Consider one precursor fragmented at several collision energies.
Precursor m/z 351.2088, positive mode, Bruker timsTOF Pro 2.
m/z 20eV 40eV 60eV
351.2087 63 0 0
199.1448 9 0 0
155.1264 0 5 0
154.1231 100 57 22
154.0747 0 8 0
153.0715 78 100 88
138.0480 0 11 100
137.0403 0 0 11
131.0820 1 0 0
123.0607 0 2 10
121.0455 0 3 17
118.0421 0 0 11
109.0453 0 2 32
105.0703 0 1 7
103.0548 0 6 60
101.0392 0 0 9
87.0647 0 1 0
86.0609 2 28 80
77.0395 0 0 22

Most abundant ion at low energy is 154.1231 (C9H16NO+); at high energy it is 138.0480 (C8H7FO+).
Which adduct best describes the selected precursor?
[M+H]+
Formula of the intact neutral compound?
C19H27FN2O3
Compound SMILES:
COc1ccc(C(C)NC(=O)C2COCCN2C2CCCC2)cc1F
